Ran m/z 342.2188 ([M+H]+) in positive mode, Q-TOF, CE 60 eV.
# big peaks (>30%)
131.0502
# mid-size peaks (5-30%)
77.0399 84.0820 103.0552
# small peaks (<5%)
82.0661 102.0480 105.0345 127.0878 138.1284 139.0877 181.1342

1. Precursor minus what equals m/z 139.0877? C13H17NO
2. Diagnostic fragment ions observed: 84.0820 = tetrahydropyridinium (piperidine type), 77.0399 = phenyl
3. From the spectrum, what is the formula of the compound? C20H27N3O2
4. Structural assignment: c1c(CN(C)C(=O)NC2CCN(CC3CC3)CC2)oc2ccccc12
5. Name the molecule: 3-[(1-benzofuran-2-yl)methyl]-1-[1-(cyclopropylmethyl)piperidin-4-yl]-3-methylurea
